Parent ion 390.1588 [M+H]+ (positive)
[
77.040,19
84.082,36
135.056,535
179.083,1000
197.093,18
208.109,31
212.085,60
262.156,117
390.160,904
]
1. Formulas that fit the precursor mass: C20H24ClN3O3 (+2.3 ppm), C13H26F3N5OS2 (-4.0 ppm), C15H33Cl2N3S2 (+5.7 ppm), C21H19N5O3 (+7.0 ppm); 104 CHNOPSFCl formulas within 10 ppm
2. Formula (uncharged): C20H24ClN3O3
3. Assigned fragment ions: 212.085 C11H15ClNO+, 84.082 C5H10N+
4. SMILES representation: CC1Cc2c(C(=O)N3CCC(Oc4ccc(Cl)cc4)CC3)n[nH]c2C(C)O1
5. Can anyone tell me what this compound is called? rac-4-(4-chlorophenoxy)-1-[(5R,7S)-5,7-dimethyl-1H,4H,5H,7H-pyrano[3,4-c]pyrazole-3-carbonyl]piperidine
6. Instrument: Bruker timsTOF Pro 2
7. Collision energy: stepped 20/40/60 eV
8. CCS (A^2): 200.3
